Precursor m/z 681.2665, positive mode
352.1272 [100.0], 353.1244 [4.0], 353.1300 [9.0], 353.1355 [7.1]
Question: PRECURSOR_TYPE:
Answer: [2M+Na]+
Question: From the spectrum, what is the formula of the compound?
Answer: C17H19N3O4
Question: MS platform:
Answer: Bruker timsTOF Pro 2
Question: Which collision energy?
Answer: 20 eV
